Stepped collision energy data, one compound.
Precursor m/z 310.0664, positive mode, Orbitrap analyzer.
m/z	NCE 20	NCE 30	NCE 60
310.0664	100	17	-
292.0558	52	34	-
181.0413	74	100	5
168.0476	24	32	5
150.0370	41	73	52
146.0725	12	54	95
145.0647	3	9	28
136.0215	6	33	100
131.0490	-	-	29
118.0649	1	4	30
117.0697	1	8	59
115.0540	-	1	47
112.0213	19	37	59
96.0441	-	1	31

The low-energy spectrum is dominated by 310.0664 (C15H17ClNO2S+), the high-energy spectrum by 136.0215 (C7H6NS+).
Q: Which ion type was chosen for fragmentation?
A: [M+H]+
Q: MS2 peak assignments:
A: 292.0558 C15H15ClNOS+, 181.0413 C10H10ClO+, 168.0476 C8H10NOS+, 150.0370 C8H8NS+, 145.0647 C10H9O+, 136.0215 C7H6NS+, 131.0490 C9H7O+, 117.0697 C9H9+
Q: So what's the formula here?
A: C15H16ClNO2S
Q: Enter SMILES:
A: Cc1cc(OCC(O)CSc2ccccn2)ccc1Cl
